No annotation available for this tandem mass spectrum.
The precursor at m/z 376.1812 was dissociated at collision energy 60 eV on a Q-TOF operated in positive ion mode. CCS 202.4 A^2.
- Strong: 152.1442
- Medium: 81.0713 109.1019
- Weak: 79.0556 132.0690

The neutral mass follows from [M+H]+ as 376.1812 - 1.0073 = 375.1739 Da.
Entry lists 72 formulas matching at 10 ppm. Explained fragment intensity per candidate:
C26H21N3 +1.0 ppm, 100%
C18H22F5N3 +1.4 ppm, 100%
C16H19F2N9 +2.1 ppm, 100%
C18H25N5O2S +2.7 ppm, 100%
Fragment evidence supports C18H25N5O2S and C26H21N3 equally; accepted formula C18H25N5O2S at +2.7 ppm with RDBE 9.
Which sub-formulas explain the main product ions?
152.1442 C10H18N+, loss of C8H8N4O2S
109.1019 C8H13+, loss of C10H13N5O2S
81.0713 C6H9+, loss of C12H17N5O2S
79.0556 C6H7+, loss of C12H19N5O2S
Possible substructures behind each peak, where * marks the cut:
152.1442 *CN1CCC2(CCCCC2)C1
81.0713 *C1(*)CCCCC1
Pretty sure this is CS(=O)(=O)c1ccc(-n2nnnc2CN2CCC3(CCCCC3)C2)cc1 - formula checks out as C18H25N5O2S.
